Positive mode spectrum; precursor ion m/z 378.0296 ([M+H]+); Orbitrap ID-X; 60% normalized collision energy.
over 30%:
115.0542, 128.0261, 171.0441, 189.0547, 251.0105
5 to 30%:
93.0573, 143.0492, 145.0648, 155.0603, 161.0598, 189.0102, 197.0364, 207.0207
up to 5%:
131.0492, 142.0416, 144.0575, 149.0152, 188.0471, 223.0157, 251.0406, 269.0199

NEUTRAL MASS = 377.0220
FORMULA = C17H13ClNO5P
CLASS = Naphthalenes / Naphthalenecarboxylic acids and derivatives
NAME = Naphthol AS-E phosphate
SMILES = O=C(Nc1ccc(Cl)cc1)c1cc2ccccc2cc1OP(=O)(O)O
